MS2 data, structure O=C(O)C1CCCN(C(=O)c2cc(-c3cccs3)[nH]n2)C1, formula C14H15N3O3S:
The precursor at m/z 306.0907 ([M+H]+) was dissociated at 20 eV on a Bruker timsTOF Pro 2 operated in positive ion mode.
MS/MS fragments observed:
112.0768[0.04],130.0873[0.05],177.0127[1.00],195.0228[0.03],260.0862[0.08],288.0807[0.36],306.0912[0.62]
Collision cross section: 169.1
